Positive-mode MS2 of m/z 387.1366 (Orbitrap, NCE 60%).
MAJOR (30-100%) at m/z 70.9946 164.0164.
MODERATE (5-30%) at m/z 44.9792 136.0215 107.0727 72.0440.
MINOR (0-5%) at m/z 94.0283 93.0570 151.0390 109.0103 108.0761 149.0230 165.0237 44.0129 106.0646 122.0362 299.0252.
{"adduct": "[M+H]+", "formula": "C20H22N2O4S", "groups": "amide, methoxy, benzene ring, furan, thiazole", "smiles": "CCN(CC)C(=O)c1ccc(OCc2csc(-c3ccco3)n2)c(OC)c1"}
